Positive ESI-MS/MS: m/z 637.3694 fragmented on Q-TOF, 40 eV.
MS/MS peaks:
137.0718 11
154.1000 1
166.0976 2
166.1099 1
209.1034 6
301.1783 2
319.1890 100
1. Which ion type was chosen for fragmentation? [2M+H]+
2. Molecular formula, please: C15H22N6O2
3. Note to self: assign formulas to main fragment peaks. 319.1890 C15H23N6O2+; 209.1034 C9H13N4O2+; 137.0718 C7H9N2O+
4. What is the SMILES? CCn1cc(C(=O)NCC2CCC(c3nc(C)n[nH]3)O2)c(C)n1
